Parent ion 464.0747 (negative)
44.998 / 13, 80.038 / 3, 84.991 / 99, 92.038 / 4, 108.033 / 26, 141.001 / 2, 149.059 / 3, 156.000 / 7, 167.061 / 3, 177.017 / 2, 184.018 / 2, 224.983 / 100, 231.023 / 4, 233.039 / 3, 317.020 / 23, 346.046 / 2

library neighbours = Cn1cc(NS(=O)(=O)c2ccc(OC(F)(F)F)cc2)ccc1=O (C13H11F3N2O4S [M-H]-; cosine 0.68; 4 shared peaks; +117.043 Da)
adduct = [M+HCOO]-
formula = C16H16F3N3O5S
precursor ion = C17H17F3N3O7S-
fragments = 231.023 C11H7N2O2S-, 224.983 C7H4F3O3S-, 156.000 C5H4N2O2S-, 92.038 C5H4N2-, 84.991 CF3O-
groups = amide; sulfone; alcohol; benzene ring; pyridine; trifluoromethyl
smiles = CC(O)CNC(=O)c1ncc(S(=O)(=O)c2ccc(OC(F)(F)F)cc2)cc1N
instrument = Orbitrap ID-X
collision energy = NCE 60
